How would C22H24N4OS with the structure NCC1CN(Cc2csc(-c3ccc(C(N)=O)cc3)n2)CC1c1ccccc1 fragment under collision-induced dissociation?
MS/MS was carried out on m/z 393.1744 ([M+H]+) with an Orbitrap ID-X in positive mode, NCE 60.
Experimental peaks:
large, >30%:
70.9947 217.0432
medium, 5-30%:
44.9792 91.0539 129.0696 147.0551
small, <5%:
130.0285 131.0853 146.0962 158.0962 160.1119 184.0632
